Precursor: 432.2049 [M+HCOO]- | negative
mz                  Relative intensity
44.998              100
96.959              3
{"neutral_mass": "387.2071", "candidate_formulas": "C20H26FN5O2 (-0.9 ppm), C11H29N7O8 (-2.7 ppm), C17H32F3NO3S (+3.1 ppm); 29 CHNOPSFCl formulas within 5 ppm", "formula": "C20H26FN5O2", "smiles": "CCCn1cc(CNC(=O)CN2CCN(Cc3ccc(F)cc3)C2=O)c(C)n1", "name": "2-{3-[(4-FLUOROPHENYL)METHYL]-2-OXOIMIDAZOLIDIN-1-YL}-N-[(3-METHYL-1-PROPYL-1H-PYRAZOL-4-YL)METHYL]ACETAMIDE", "instrument": "Orbitrap ID-X", "collision_energy": "NCE 60%"}
